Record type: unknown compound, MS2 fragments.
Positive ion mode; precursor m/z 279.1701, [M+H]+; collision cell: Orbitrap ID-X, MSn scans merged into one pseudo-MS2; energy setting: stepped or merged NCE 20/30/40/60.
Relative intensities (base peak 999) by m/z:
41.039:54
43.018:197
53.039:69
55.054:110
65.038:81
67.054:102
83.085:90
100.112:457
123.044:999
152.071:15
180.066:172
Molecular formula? C15H22N2O3. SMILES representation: C(NC(=O)c1c(C)coc1C)C(=O)NC1CCCCC1. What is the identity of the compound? N-cyclohexyl-2-[(2,4-dimethylfuran-3-yl)formamido]acetamide.
